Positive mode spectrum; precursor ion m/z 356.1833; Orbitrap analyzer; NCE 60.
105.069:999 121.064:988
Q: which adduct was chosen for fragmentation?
[M+Na]+
From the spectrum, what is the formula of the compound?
C19H27NO4
Annotated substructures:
ester; amide; methoxy; benzene ring
Deduced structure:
CCOC(=O)CCC(=O)NCC1(c2ccc(OC)cc2)CCCC1
